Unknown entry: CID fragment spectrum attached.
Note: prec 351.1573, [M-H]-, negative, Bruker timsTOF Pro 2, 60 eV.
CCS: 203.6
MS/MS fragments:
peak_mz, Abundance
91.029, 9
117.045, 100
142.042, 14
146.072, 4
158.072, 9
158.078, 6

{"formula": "C18H20N6O2", "smiles": "COC1CC(c2nc(C3CC3)n[nH]2)N(C(=O)c2cccc3nccn23)C1"}
